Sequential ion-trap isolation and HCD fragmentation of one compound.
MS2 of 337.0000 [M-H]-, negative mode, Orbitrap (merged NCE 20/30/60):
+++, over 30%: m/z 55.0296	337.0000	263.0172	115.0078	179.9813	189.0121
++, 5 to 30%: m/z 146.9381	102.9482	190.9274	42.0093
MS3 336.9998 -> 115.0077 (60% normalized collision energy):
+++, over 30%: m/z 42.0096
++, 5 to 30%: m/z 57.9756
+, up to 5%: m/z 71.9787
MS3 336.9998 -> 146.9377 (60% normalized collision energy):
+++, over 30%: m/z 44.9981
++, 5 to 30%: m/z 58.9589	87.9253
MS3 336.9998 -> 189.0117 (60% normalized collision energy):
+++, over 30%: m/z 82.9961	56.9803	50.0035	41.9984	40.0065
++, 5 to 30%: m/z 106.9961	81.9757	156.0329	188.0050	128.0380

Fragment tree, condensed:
C11H9N6OS3- -(C9H6N2OS2)-> C2H3N4S-
Formula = C11H10N6OS3
Smiles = n1c(-c2cccs2)csc1NC(=O)CSc1nnnn1C
